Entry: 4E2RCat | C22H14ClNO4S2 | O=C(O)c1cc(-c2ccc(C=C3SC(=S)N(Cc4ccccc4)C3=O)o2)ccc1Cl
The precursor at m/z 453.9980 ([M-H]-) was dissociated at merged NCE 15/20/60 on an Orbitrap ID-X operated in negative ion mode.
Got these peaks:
STRONG: 410.006 [C21H13ClNO2S2-]
MEDIUM: 57.975 [CNS-], 260.977 [C13H6ClO2S-], 453.997 [C22H13ClNO4S2-]
